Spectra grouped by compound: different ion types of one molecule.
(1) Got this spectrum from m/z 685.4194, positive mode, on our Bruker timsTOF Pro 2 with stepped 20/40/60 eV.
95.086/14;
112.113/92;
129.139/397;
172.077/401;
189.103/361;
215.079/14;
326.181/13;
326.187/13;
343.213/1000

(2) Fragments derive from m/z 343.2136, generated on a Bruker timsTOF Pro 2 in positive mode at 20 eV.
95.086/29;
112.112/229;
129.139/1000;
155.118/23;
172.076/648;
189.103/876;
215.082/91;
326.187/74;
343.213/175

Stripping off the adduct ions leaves 342.2061 from 685.4194 as [2M+H]+, 342.2063 from 343.2136 as [M+H]+.
1. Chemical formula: C19H26N4O2
2. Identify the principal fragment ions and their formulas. from the [M+H]+ precursor, 215.082 C12H11N2O2+, 189.103 C11H13N2O+, 172.076 C11H10NO+, 129.139 C7H17N2+, 112.112 C7H14N+
3. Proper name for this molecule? 3-(2-amino-1-cyclopentylethyl)-1-[(1-methyl-2-oxo-1,2-dihydroquinolin-3-yl)methyl]urea
4. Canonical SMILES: Cn1c(=O)c(CNC(=O)NC(CN)C2CCCC2)cc2ccccc21
